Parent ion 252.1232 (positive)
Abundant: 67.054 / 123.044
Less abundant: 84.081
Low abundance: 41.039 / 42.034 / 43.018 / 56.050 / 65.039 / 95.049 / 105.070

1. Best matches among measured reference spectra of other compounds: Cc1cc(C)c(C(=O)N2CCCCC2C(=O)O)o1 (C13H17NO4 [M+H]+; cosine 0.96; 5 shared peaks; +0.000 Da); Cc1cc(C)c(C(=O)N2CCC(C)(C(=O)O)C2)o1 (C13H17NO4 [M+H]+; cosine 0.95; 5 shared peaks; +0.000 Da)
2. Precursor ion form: [M+H]+
3. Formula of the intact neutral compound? C13H17NO4
4. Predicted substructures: carboxylic acid; amide; furan
5. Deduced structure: Cc1cc(C(=O)N(C2CC2)C(C)C(=O)O)oc1C
6. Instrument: Orbitrap ID-X
7. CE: NCE 60
